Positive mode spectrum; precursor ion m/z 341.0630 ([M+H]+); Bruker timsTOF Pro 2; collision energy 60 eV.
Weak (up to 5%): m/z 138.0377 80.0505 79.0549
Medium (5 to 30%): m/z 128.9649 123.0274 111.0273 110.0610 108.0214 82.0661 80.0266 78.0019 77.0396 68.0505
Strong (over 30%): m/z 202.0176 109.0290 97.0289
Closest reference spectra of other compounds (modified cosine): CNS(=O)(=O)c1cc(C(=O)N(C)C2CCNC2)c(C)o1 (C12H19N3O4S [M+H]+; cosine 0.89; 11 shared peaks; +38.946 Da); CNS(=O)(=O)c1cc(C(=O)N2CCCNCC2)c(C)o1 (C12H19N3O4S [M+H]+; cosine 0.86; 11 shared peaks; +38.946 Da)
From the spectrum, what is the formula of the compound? C14H16N2O4S2
Parent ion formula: C14H17N2O4S2+
Proposed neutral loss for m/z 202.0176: C7H9NS
Identify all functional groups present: amide; sulfonamide; furan; thiophene
SMILES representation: CNS(=O)(=O)c1cc(C(=O)N2CCc3sccc3C2)c(C)o1
